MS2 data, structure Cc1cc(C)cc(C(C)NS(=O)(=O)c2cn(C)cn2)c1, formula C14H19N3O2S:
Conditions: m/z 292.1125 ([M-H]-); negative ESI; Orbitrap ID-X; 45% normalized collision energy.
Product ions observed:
# +++ (>30%)
145.0071 [C4H5N2O2S-]
# ++ (5-30%)
63.9619 [O2S-] / 67.0296 [C3H3N2-] / 81.0453 [C4H5N2-]
# + (<5%)
292.1121 [C14H18N3O2S-] / 146.0969 [C10H12N-] / 160.0179 [C4H6N3O2S-] / 64.9697 [HO2S-]
